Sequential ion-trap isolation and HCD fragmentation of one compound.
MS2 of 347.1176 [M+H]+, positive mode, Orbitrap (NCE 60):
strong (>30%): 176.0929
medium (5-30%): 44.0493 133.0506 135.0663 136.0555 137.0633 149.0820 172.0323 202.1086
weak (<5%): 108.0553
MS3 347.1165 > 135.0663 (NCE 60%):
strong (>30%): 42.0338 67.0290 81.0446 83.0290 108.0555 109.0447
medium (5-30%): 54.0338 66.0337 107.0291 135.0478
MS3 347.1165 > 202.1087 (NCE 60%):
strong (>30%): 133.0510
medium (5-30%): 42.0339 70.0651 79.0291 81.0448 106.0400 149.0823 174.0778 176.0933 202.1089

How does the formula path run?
C16H17ClFN6+ -(C10H10ClFN2)-> C6H7N4+
C16H17ClFN6+ -(C6H5ClFN)-> C10H12N5+
Q: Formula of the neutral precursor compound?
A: C16H16ClFN6
Q: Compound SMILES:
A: Cn1cnc2c(N3CCN(c4ccc(F)c(Cl)c4)CC3)ncnc21
Q: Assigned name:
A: 6-[4-(3-chloro-4-fluorophenyl)piperazin-1-yl]-9-methyl-9H-purine
